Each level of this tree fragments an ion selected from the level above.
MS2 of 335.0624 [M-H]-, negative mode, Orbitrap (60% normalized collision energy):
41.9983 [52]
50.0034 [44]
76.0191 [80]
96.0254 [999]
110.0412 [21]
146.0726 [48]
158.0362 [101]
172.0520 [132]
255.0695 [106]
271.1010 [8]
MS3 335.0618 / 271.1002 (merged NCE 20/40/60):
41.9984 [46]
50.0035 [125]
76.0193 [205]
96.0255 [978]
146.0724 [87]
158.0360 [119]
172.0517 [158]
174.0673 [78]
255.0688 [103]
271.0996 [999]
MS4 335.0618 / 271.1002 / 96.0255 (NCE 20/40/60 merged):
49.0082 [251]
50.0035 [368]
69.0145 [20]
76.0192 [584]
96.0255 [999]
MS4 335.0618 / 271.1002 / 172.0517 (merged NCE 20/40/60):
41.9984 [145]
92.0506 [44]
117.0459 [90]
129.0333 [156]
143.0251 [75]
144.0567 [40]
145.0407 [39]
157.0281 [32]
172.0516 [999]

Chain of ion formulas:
C14H12FN4O3S-, minus O2S gives C14H12FN4O-, minus C9H9N3O gives C5H3FN-
- what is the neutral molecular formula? C14H13FN4O3S
- Suggested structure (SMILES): CN1c2ccc(NC(=O)c3cncc(F)c3)cc2N(C)S1(=O)=O
